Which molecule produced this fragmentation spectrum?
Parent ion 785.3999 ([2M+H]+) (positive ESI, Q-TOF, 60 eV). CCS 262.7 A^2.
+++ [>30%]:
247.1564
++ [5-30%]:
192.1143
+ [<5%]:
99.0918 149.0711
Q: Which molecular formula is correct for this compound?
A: C21H24N6O2
Q: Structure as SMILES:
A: O=C(c1[nH]nc2c1CCCC2)N1CCN(Cc2nc(-c3ccccc3)no2)CC1
Q: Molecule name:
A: 3-{4-[(3-phenyl-1,2,4-oxadiazol-5-yl)methyl]piperazine-1-carbonyl}-4,5,6,7-tetrahydro-2H-indazole
